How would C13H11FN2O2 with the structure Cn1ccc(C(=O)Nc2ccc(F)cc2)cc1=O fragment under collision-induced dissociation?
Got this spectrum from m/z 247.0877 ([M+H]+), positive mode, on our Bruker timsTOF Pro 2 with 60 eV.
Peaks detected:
109.053|100
80.050|86 <C5H6N+>
78.034|20 <C5H4N+>
108.045|12 <C6H6NO+>
91.042|5 <C6H5N+>
81.034|4
110.042|3
94.031|3
